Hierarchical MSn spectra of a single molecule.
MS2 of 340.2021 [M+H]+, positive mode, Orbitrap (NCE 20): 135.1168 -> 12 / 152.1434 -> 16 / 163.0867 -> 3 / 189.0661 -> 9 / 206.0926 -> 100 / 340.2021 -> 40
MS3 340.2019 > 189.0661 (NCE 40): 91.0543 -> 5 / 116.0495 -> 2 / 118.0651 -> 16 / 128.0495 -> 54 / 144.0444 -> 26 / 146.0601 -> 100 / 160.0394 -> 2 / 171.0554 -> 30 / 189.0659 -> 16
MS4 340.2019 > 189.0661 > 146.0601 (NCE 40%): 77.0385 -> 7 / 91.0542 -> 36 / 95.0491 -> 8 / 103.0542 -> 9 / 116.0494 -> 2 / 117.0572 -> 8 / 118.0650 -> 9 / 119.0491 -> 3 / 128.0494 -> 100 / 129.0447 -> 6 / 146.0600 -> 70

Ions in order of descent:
C20H26N3O2+ -(C10H17N)-> C10H9N2O2+ -(CHNO)-> C9H8NO+
Elemental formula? C20H25N3O2. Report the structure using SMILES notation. O=C(Nc1ccc2c(c1)C(=O)NCC2)NC1CC2CC1C1CCCC21.
